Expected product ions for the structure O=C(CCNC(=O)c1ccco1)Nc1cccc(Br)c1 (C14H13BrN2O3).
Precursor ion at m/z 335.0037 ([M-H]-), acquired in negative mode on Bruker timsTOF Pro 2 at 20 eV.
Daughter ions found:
110.0246/7
169.9609/43
211.9721/5
223.9721/50
266.9778/5
335.0046/100
CCS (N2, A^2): 168.5
